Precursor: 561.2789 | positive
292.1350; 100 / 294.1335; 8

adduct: [2M+Na]+
formula: C14H23NO2S
precursor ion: C28H46N2NaO4S2+
fragments: 292.1350 C14H23NNaO2S+
instrument: Bruker timsTOF Pro 2
collision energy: 20 eV
ccs: 252.7
